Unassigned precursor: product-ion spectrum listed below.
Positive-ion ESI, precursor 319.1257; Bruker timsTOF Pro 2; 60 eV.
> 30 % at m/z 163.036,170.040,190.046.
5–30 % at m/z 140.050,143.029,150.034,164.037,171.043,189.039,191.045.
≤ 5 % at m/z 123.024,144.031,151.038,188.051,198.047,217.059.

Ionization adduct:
[M+H]+
What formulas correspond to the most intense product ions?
217.059 C12H7F2N2+; 190.046 C11H6F2N+; 189.039 C11H5F2N+; 170.040 C11H5FN+; 150.034 C11H4N+
Based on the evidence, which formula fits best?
C17H16F2N2O2
Resolved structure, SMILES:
O=C(NC1CCOCC1)c1ccc(-c2cc(F)ccc2F)cn1
